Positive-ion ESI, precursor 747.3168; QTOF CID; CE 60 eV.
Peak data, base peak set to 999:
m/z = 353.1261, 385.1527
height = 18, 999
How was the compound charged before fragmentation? [2M+Na]+. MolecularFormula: C22H22N2O3. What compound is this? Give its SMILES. COC(=O)CN(C(=O)c1cn(Cc2ccccc2)c2ccccc12)C1CC1.
